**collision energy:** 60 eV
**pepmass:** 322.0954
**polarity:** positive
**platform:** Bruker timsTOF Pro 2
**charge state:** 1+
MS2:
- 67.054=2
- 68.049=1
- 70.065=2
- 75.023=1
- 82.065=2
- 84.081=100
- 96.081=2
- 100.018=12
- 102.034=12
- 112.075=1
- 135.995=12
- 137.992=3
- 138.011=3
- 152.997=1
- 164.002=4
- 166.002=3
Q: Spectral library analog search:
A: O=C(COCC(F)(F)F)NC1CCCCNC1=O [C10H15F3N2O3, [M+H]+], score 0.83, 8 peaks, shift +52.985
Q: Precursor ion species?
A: [M+H]+
Q: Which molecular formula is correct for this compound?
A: C15H16ClN3O3
Q: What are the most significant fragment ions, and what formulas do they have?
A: 138.011 C7H5ClN+, 135.995 C7H3ClN+, 102.034 C7H4N+, 100.018 C7H2N+, 84.081 C5H10N+
Q: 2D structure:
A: N#Cc1ccc(OCC(=O)NC2CCCCNC2=O)c(Cl)c1
